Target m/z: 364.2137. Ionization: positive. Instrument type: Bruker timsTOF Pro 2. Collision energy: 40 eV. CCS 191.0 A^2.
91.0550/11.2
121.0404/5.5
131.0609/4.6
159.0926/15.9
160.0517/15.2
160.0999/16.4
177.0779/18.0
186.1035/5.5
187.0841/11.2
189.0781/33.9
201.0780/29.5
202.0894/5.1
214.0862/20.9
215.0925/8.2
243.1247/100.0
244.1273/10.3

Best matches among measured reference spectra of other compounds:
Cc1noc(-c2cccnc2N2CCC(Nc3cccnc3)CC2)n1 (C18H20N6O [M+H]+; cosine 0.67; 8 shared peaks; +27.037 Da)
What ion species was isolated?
[M+H]+
Write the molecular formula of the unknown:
C21H25N5O
Assign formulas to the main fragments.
243.1247 C13H15N4O+; 214.0862 C11H10N4O+; 201.0780 C10H9N4O+; 189.0781 C9H9N4O+; 177.0779 C8H9N4O+
Contained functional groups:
tertiary amine; benzene ring; pyridine
Enter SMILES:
Cc1noc(-c2cccnc2NCC(C2CC2)N(C)Cc2ccccc2)n1
